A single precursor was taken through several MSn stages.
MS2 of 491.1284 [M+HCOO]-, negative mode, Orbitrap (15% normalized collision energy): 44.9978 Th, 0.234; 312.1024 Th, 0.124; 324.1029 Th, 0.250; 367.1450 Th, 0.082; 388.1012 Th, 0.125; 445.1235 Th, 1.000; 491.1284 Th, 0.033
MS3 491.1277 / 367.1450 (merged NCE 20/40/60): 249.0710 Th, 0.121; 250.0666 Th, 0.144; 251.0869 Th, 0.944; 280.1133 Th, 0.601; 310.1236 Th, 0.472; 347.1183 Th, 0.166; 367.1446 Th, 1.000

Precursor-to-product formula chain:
C23H24FN2O7S-, minus C2H4O4S gives C21H20FN2O3-
Formula	C22H23FN2O5S
Name	Nesbuvir
Smiles	CNC(=O)c1c(-c2ccc(F)cc2)oc2cc(N(CCO)S(C)(=O)=O)c(C3CC3)cc12
